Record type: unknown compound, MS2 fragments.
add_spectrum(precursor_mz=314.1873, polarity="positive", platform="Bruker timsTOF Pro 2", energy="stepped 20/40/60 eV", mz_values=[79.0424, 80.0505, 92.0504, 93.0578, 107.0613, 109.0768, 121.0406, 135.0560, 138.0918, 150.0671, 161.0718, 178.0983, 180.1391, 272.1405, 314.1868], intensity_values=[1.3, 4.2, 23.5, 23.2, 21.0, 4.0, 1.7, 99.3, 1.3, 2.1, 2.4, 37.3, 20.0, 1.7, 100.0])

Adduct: [M+H-H2O]+
Formula: C18H25N3O3
Name: N-cyclobutyl-N-[1-(5-hydroxypyridine-3-carbonyl)azepan-4-yl]acetamide
Smiles: C1CC(N(C(C)=O)C2CCC2)CCN(C(=O)c2cncc(O)c2)C1
